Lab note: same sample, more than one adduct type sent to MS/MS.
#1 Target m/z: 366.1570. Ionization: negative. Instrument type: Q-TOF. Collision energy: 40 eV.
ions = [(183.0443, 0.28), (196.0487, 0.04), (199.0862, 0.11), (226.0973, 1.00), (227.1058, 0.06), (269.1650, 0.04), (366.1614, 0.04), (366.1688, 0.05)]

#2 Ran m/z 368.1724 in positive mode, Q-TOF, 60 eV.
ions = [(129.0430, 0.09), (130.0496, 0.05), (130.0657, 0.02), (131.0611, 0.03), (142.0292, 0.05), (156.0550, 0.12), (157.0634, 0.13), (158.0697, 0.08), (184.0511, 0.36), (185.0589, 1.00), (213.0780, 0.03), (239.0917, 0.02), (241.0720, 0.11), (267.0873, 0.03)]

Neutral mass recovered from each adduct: 367.1643 from 366.1570 as [M-H]-; 367.1651 from 368.1724 as [M+H]+.
Q: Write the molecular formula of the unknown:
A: C19H21N5O3
Q: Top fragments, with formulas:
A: from the [M-H]- precursor, 269.1650 C15H19N5-, 226.0973 C13H12N3O-
Q: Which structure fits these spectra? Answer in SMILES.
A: CC(=O)NC1CN(C(=O)c2cc(-c3ccco3)nc3c2cnn3C(C)C)C1
